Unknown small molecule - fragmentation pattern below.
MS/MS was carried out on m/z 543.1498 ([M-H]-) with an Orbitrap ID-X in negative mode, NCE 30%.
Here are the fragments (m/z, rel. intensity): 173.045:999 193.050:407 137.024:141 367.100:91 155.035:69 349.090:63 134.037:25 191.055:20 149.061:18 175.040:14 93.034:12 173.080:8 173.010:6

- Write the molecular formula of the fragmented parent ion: C27H27O12-
- Which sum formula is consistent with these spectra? C27H28O12
- Note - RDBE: 14
- Annotated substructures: carboxylic acid, ester, phenol, alcohol, methoxy, benzene ring
- Connectivity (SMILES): c1c(C=CC(=O)OC2CC(O)(C(=O)O)CC(O)C2OC(=O)C=Cc2ccc(O)c(OC)c2)ccc(O)c1OC
- Which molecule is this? 4,5-Diferuloylquinic acid
- Typical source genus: Artemisia
